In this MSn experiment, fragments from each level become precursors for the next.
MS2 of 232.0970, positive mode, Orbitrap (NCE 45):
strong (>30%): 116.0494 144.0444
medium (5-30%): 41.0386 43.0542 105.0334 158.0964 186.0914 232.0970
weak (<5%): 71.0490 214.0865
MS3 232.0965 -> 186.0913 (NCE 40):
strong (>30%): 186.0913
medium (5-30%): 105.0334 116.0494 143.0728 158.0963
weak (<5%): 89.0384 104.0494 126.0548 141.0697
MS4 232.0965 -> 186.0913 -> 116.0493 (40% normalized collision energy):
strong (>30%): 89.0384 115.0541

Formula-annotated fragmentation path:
C13H14NO3+ -(CH2O2)-> C12H12NO+ -(C4H6O)-> C8H6N+
Question: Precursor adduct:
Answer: [M+H]+
Question: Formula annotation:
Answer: C13H13NO3
Question: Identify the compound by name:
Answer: 2-phenyl-5-(propan-2-yl)-1,3-oxazole-4-carboxylic acid
Question: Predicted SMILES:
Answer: c1(-c2ccccc2)nc(C(=O)O)c(C(C)C)o1
